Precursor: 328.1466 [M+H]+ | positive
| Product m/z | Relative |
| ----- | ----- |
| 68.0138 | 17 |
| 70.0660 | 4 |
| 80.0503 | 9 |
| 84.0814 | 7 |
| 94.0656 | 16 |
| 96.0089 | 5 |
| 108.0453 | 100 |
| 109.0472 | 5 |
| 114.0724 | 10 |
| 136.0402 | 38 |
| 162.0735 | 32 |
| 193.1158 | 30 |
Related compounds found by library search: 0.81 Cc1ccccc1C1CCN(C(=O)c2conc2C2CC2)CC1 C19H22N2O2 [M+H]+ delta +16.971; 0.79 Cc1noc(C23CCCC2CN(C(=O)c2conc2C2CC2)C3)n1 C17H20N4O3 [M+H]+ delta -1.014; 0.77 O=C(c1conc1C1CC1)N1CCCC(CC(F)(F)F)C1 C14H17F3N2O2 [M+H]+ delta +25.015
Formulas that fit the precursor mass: C15H19F2N3O3 (-0.4 ppm), C10H20ClF2N7O (+2.2 ppm), C18H18FN3O2 (+3.1 ppm), C15H22FN3O2S (-7.2 ppm), C16H26NO2PS (-8.8 ppm); 42 CHNOPSFCl formulas within 10 ppm
State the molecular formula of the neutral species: C15H19F2N3O3
Predicted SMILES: C1C(NC(=O)C(C)(F)F)CC1N(C)C(=O)c1conc1C1CC1
Instrument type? Bruker timsTOF Pro 2
CE: 40 eV
CCS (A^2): 175.1
